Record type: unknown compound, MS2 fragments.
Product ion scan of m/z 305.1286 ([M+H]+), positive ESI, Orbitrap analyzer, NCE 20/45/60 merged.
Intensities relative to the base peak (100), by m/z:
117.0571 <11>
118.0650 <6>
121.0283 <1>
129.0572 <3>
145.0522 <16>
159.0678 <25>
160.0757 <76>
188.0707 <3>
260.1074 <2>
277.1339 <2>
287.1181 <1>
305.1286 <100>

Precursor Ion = C19H17N2O2+
Formula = C19H16N2O2
Groups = amide; methoxy; benzene ring; pyridine
Smiles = COc1ccc2nccc(C(=O)N3Cc4ccccc4C3)c2c1
